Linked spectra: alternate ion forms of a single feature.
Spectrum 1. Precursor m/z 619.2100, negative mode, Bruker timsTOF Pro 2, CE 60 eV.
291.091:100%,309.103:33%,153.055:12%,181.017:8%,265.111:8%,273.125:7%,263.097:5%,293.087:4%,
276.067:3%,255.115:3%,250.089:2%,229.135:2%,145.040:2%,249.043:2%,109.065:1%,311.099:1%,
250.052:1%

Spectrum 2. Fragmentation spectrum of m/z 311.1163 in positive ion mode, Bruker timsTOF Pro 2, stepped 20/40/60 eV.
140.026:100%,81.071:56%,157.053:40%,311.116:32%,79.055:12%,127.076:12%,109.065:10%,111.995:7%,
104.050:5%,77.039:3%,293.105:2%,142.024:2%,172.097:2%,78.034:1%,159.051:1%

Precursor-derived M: 310.1086 from 619.2100 as [2M-H]-, 310.1090 from 311.1163 as [M+H]+.
Which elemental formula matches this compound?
C15H19ClN2O3
Exercise: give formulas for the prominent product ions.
from the [M+H]+ precursor, 157.053 C7H10ClN2+; 140.026 C7H7ClN+; 127.076 C7H11O2+; 81.071 C6H9+; 79.055 C6H7+
Proposed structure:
CC(NC(=O)C1CCC(C(=O)O)CC1)c1ccc(Cl)cn1
